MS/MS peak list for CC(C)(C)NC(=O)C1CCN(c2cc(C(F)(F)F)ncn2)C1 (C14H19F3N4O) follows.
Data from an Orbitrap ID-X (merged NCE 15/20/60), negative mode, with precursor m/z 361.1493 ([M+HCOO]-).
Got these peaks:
- mz:44.9977 int:1.00
- mz:315.1434 int:0.29 "C14H18F3N4O-"
- mz:140.1074 int:0.10
- mz:162.0276 int:0.08 "C5H3F3N3-"
- mz:361.1483 int:0.05
